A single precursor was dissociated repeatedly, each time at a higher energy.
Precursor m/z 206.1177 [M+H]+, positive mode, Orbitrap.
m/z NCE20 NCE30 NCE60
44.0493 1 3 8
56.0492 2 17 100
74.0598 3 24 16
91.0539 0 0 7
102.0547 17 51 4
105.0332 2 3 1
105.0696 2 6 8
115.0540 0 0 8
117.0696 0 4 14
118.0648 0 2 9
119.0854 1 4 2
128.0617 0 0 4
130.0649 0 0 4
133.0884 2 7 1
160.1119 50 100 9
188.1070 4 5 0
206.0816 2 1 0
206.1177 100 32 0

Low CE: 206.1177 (C12H16NO2+) most intense. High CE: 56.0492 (C3H6N+) most intense.
Q: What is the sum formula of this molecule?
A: C12H15NO2
Q: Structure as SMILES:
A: CC(C(=O)O)N1CCc2ccccc2C1
